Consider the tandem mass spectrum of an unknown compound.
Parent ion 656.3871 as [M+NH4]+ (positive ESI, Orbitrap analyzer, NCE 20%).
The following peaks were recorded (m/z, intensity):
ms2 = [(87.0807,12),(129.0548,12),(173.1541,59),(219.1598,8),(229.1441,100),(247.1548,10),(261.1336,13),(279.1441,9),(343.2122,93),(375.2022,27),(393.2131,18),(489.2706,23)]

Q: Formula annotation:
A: C30H54O14
Q: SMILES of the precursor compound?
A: CCC(C)C(O)C(=O)OC(C(=O)OC(C(=O)OC(C(=O)OCC(O)C(O)C(O)C(O)CO)C(C)CC)C(C)CC)C(C)CC
